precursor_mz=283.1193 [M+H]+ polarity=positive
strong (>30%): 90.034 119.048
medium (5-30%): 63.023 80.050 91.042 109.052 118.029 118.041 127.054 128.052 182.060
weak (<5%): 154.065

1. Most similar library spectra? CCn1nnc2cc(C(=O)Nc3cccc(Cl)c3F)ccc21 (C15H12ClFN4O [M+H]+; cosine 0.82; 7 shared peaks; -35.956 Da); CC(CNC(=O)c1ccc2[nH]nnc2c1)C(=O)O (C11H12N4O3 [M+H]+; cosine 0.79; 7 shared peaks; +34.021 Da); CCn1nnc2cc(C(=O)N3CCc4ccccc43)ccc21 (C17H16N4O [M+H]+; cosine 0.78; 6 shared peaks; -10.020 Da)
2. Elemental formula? C15H14N4O2
3. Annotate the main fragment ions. 118.041 C6H4N3+, 118.029 C7H4NO+, 91.042 C6H5N+, 90.034 C6H4N+, 80.050 C5H6N+, 63.023 C5H3+
4. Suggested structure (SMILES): CCn1nnc2cc(C(=O)Nc3ccccc3O)ccc21
5. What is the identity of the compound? 1-ethyl-N-(2-hydroxyphenyl)-1H-1,2,3-benzotriazole-5-carboxamide
6. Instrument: Bruker timsTOF Pro 2
7. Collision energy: 60 eV
8. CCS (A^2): 170.1
